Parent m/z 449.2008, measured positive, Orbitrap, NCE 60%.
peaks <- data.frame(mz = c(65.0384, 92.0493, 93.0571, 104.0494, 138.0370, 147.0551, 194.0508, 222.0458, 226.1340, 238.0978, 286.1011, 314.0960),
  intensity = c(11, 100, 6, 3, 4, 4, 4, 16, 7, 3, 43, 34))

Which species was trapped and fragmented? [M+H]+. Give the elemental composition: C25H28N4O2S. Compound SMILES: Cc1cc(C)c(NC(=O)CSc2nc(=O)n(Cc3ccncc3)c3c2CCCC3)c(C)c1.
